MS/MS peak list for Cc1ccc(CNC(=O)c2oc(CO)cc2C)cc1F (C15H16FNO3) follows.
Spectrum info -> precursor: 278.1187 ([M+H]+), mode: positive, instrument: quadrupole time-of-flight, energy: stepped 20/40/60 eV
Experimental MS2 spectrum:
strong (>30%): 123.061
medium (5-30%): 77.039 103.055 139.039 278.119
weak (<5%): 138.055 97.045 156.066
CCS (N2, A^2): 167.9
